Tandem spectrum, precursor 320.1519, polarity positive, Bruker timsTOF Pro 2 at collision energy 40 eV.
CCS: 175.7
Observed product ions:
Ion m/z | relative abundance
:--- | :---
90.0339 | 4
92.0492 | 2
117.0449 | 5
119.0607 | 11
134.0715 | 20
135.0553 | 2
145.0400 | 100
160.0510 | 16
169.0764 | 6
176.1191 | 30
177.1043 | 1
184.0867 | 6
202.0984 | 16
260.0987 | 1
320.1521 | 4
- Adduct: [M+H]+
- Monoisotopic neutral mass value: 319.1433
- Candidate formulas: C14H25NO5S (-2.3 ppm), C10H19ClFN9 (+3.2 ppm), C18H17N5O (+4.1 ppm), C15H21N5OS (-6.4 ppm); 33 CHNOPSFCl formulas within 10 ppm
- What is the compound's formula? C18H17N5O
- What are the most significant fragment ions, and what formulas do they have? 202.0984 C11H12N3O+, 176.1191 C10H14N3+, 160.0510 C8H6N3O+, 145.0400 C8H5N2O+, 134.0715 C7H8N3+
- Tentative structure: CCCn1c(NC(=O)c2n[nH]c3ccccc23)nc2ccccc21
